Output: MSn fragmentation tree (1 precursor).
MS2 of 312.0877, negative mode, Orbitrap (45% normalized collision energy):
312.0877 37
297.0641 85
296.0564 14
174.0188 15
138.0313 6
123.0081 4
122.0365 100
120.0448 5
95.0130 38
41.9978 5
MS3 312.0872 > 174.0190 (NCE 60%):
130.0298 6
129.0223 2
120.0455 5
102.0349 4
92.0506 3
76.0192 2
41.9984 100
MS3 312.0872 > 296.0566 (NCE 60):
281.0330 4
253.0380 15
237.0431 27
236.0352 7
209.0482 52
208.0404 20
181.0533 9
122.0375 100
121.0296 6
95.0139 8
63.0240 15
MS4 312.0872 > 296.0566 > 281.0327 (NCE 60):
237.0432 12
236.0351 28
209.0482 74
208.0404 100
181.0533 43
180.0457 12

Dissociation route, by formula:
C17H14NO5- -(C8H10O2)-> C9H4NO3-
C17H14NO5- -(CH4)-> C16H10NO5- -(CH3)-> C15H7NO5-
By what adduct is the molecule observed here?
[M-H]-
MolecularFormula:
C17H15NO5
Which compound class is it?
Organoheterocyclic compounds > Isocoumarans
Suggested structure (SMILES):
COc1cc(OC)cc(C(=O)Nc2ccc3c(c2)COC3=O)c1
